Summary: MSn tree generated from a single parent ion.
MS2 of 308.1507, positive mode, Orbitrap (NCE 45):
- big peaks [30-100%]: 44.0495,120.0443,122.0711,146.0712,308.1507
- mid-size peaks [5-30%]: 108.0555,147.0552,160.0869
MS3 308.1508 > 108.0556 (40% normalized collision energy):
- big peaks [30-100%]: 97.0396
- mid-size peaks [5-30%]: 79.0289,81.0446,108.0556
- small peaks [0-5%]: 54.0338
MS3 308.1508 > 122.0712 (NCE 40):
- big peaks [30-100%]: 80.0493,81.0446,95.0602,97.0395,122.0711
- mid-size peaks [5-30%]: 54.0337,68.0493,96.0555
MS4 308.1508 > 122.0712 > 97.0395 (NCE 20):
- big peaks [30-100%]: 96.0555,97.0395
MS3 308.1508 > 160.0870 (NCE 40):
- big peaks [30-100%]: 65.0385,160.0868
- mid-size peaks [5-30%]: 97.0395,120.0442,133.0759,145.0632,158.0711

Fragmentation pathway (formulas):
C17H18N5O+ -(C12H12N2O)-> C5H6N3+
C17H18N5O+ -(C11H10N2O)-> C6H8N3+
C17H18N5O+ -(C8H8N2O)-> C9H10N3+
adduct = [M+H]+
formula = C17H17N5O
smiles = n1c(N2CC3CN(c4ncccn4)CC3C2)oc2ccccc12
